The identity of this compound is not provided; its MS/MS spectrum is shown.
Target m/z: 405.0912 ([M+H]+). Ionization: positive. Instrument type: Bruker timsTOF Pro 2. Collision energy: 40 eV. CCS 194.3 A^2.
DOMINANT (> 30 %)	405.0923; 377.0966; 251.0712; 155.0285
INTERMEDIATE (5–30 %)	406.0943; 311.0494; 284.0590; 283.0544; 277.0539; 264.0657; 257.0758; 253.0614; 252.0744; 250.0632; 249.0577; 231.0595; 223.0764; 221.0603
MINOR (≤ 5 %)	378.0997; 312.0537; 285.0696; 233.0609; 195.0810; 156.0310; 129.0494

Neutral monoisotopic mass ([M+H]+): 405.0912 - 1.0073 = 404.0839 Da
Elemental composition C22H16N2O4S (+2.1 ppm, RDBE 16), picked from 236 formulas within 10 ppm.
Working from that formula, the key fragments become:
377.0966 C21H17N2O3S+, loss of carbon monoxide (CO)
311.0494 C16H11N2O3S+, loss of C6H6O
283.0544 C15H11N2O2S+, loss of C7H6O2
264.0657 C16H10NO3+, loss of C6H7NOS
257.0758 C14H13N2OS+, loss of C8H4O3
251.0712 C16H11O3+, loss of C6H6N2OS
231.0595 C12H11N2OS+, loss of C10H6O3
223.0764 C15H11O2+, loss of C7H6N2O2S
155.0285 C6H7N2OS+, loss of C16H10O3
Annotated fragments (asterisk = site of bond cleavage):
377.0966 *c1oc2ccccc2c(=O)c1C(c1cccc(O)c1)N(*)c1nc(C)c(C)s1
311.0494 *C1c2c(oc3ccccc3c2=O)C(=O)N1c1nc(C)c(C)s1
251.0712 *c1oc2ccccc2c(=O)c1C(*)c1cccc(O)c1
231.0595 *C(c1cccc(O)c1)N(*)c1nc(C)c(C)s1
The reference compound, Cc1nc(N2C(=O)c3oc4ccccc4c(=O)c3C2c2cccc(O)c2)sc1C, has the formula C22H16N2O4S.
